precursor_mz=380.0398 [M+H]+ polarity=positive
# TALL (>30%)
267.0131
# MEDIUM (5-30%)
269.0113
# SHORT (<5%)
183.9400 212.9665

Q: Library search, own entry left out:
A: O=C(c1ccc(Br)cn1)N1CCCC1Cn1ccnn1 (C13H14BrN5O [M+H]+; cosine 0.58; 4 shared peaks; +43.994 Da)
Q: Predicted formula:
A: C16H15BrFN3O2
Q: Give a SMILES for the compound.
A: O=C(c1ncccc1Br)N1CCCC(Oc2ncccc2F)C1
Q: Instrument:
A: Bruker timsTOF Pro 2
Q: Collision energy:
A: 20 eV
Q: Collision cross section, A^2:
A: 169.9
